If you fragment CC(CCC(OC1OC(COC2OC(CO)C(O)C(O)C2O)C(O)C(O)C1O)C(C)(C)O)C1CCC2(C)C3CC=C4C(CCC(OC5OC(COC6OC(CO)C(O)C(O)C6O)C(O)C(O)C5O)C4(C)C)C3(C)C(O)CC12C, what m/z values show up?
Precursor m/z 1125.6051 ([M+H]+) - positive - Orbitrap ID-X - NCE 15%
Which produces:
Mass: 85.0284; 145.0494; 163.0602; 325.1139; 423.3625; 441.3736; 459.3836
Intensity: 0.28; 0.61; 0.33; 1.00; 0.37; 0.68; 0.21
